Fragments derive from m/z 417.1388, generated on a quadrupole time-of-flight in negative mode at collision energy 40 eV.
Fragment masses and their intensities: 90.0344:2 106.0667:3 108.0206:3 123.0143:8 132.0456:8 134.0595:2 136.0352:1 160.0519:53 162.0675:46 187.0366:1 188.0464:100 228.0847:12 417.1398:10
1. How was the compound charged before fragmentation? [M-H]-
2. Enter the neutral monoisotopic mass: 418.1463
3. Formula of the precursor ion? C23H21N4O2S-
4. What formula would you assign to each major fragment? 228.0847 C14H14NS-; 188.0464 C9H6N3O2-; 162.0675 C8H8N3O-; 160.0519 C8H6N3O-; 132.0456 C8H6NO-; 123.0143 C6H5NS-; 106.0667 C7H8N-
5. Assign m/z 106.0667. C7H8N-
6. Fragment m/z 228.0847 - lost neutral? C9H7N3O2
7. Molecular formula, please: C23H22N4O2S
8. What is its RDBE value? 15
9. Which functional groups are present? amide; benzene ring; pyrazole; pyrimidine
10. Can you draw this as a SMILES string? Cc1ccc(Sc2ccc(NC(=O)Cc3c(C)[nH]c4ccnn4c3=O)cc2)c(C)c1
